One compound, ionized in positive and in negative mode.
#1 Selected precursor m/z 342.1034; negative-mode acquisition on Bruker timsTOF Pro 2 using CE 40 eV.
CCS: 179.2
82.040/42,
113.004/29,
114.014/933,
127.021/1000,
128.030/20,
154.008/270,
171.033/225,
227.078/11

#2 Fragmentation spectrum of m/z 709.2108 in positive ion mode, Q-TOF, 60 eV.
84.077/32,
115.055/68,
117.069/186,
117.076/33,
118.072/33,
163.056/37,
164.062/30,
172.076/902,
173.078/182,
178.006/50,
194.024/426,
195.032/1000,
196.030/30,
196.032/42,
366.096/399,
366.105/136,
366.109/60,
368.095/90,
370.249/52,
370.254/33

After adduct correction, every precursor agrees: 343.1107 from 342.1034 as [M-H]-; 343.1108 from 709.2108 as [2M+Na]+.
Neutral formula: C16H17N5O2S
Interpreted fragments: from the [M-H]- precursor, 171.033 C5H7N4OS-; 154.008 C5H4N3OS-; 114.014 C3H4N3S-; 82.040 C3H4N3-
Suggested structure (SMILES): Cc1nnc(SC(C)c2ncc(-c3ccccc3)o2)n1CC(N)=O
